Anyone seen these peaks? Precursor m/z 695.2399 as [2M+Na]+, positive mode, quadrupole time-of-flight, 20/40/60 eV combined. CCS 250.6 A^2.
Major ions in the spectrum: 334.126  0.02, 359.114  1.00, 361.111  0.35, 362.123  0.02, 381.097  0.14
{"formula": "C17H21ClN2O3", "groups": "carboxylic acid, urea, benzene ring, pyrrolidine, aryl chloride", "smiles": "O=C(O)C1CCN(C(=O)NCC(c2ccc(Cl)cc2)C2CC2)C1"}
